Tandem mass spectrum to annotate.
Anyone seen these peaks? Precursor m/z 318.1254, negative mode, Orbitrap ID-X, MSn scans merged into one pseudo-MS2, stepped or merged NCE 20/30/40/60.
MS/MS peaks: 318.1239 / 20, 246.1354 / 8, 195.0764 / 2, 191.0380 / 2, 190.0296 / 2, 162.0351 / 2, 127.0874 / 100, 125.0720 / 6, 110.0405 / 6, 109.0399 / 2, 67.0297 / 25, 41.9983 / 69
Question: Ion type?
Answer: [M-H]-
Question: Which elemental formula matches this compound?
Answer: C16H18FN3O3
Question: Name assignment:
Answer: 1-[1-(3-fluorophenyl)-2,5-dioxopyrrolidin-3-yl]piperidine-4-carboxamide
Question: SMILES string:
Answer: NC(=O)C1CCN(C2CC(=O)N(c3cccc(F)c3)C2=O)CC1
